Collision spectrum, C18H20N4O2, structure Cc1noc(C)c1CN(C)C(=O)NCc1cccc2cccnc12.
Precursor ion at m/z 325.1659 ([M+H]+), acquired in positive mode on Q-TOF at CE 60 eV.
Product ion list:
68.050: 39
115.055: 115
116.051: 56
141.058: 93
142.066: 999
